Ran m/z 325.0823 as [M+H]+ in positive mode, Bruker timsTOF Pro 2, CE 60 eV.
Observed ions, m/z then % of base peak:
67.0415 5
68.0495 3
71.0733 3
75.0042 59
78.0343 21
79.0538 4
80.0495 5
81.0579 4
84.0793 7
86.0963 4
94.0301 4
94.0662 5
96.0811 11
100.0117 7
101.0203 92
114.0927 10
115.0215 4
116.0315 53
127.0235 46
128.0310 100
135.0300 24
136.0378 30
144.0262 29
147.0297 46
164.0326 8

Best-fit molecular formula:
C12H15F3N2O3S
Compound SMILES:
C(F)(F)(F)c1ccc(S(=O)(=O)N2CC(C)OCC2C)cn1
